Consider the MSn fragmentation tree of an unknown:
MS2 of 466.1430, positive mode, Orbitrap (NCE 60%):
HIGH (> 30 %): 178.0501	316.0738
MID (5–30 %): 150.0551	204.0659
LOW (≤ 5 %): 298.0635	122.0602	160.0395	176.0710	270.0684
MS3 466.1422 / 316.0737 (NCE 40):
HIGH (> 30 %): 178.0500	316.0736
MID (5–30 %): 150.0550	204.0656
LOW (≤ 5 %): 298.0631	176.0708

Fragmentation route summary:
C26H25ClNO5+, minus C9H10O2 gives C17H15ClNO3+
adduct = [M+H]+
formula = C26H24ClNO5
smiles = C1(C)=C(C(=O)OCC)C(c2ccc3c(c2)OCO3)C2=C(CC(c3ccc(Cl)cc3)CC2=O)N1
